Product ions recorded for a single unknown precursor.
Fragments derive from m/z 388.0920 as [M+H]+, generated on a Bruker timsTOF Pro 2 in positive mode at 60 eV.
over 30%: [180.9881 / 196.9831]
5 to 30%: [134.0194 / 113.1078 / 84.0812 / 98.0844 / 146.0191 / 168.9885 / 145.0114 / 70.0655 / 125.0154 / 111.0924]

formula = C16H22ClN3O2S2
smiles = Cc1sc2ccc(Cl)cc2c1S(=O)(=O)NCCN1CCN(C)CC1
